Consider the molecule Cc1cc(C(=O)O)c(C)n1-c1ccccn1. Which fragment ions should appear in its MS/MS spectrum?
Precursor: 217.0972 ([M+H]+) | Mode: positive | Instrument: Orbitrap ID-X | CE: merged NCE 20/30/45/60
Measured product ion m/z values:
S [30-100%]: 173.1071
M [5-30%]: 80.0492, 94.0648, 96.0441, 117.0571, 130.0649, 132.0805, 157.0760, 158.0836, 217.0972
W [0-5%]: 68.0491, 104.0491, 131.0727, 144.0440, 171.0915
